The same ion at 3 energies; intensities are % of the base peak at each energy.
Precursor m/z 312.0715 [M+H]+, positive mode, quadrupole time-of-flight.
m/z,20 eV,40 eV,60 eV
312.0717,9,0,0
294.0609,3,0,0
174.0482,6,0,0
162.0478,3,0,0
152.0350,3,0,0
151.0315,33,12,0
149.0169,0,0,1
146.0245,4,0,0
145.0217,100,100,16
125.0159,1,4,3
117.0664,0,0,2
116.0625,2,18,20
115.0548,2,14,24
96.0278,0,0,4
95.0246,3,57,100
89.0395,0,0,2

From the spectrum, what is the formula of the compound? C14H12ClF2N3O
Give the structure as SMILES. O=C(NC1CC1c1cccc(Cl)c1)c1ccn(C(F)F)n1
